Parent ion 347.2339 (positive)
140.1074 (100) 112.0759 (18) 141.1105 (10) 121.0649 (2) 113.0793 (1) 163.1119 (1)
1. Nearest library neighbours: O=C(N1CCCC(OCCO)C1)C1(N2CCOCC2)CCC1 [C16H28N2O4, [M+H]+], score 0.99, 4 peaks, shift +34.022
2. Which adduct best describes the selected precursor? [M+H]+
3. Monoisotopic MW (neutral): 346.2256
4. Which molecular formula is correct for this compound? C20H30N2O3
5. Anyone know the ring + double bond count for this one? 7
6. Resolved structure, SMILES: C1CC(C(=O)NCC(C)(C)c2ccc(OC)cc2)(N2CCOCC2)C1
7. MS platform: Bruker timsTOF Pro 2
8. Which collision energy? 40 eV
9. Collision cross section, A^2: 182.2
